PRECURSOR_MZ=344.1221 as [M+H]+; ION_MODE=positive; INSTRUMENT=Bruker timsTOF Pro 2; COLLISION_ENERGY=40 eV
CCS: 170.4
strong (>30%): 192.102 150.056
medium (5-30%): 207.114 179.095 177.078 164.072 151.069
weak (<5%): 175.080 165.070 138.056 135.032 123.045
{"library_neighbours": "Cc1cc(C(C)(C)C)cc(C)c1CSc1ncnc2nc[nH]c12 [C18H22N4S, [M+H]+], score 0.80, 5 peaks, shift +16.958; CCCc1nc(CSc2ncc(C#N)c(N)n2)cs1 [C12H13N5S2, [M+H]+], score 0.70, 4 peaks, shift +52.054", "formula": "C15H16F3N3O3", "fragments": "177.078 C10H11NO2+", "smiles": "COc1ccc2c(c1)N(Cc1nc(CC(F)(F)F)no1)CC(C)O2"}
